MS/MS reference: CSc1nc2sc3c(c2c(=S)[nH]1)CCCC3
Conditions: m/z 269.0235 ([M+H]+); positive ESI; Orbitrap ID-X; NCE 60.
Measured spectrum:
<peaks>
• 74.0059 [371]
• 156.9887 [216]
• 162.0373 [183]
• 166.9860 [192]
• 167.9938 [462]
• 191.9812 [999]
• 192.9890 [179]
• 195.0172 [347]
• 220.0125 [700]
• 221.0203 [322]
</peaks>
